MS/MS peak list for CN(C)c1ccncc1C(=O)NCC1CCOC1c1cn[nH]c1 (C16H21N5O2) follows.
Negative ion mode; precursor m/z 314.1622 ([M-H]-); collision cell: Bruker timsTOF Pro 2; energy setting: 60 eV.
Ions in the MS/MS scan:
+++, over 30% | 106.0532
++, 5 to 30% | 78.0359, 80.0502, 119.0625, 135.0556, 137.0699
